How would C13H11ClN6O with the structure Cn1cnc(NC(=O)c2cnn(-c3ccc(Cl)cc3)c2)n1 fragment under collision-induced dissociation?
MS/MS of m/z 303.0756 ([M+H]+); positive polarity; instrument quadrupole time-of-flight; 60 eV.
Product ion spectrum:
high (>30%): m/z 111.000 [C6H4Cl+] 142.053 [C9H6N2+] 150.011 205.017 [C10H6ClN2O+] 123.000 138.011
mid (5-30%): m/z 117.058 114.034 149.016 115.042 178.006 163.006
